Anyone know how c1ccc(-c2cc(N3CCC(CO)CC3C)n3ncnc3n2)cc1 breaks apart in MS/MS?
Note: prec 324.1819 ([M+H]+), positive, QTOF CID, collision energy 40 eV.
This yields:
95.087 24 C7H11+ | 128.050 84 | 170.072 57 | 171.068 106 C9H7N4+ | 212.094 999 C11H10N5+ | 224.094 159 C12H10N5+ | 306.172 32 C18H20N5+ | 324.182 288 C18H22N5O+
